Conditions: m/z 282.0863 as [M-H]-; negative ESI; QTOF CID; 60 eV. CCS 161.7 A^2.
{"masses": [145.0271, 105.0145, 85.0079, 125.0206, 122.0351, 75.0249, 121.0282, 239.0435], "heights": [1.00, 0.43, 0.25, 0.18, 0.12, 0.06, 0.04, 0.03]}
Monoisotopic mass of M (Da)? 283.0932. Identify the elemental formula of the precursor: C13H11F3N3O-. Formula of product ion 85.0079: C7H-. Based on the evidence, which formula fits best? C13H12F3N3O. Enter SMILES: Cc1cc(NC(=O)c2cccc(C(F)(F)F)c2)n(C)n1.
